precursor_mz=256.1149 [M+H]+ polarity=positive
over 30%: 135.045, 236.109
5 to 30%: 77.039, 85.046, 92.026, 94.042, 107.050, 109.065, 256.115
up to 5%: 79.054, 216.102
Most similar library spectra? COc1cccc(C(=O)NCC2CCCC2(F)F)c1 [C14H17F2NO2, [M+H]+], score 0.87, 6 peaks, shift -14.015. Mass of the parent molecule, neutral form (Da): 255.1071. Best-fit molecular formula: C13H15F2NO2. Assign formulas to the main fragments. 236.109 C13H15FNO2+; 135.045 C8H7O2+; 94.042 C6H6O+; 92.026 C6H4O+; 85.046 C5H6F+. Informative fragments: 135.045 = methylenedioxybenzyl or methoxybenzoyl. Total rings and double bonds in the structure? 6. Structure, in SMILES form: COc1cccc(C(=O)NCC2CC(F)(F)C2)c1. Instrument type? Bruker timsTOF Pro 2. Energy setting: 20/40/60 eV combined. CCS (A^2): 156.0.
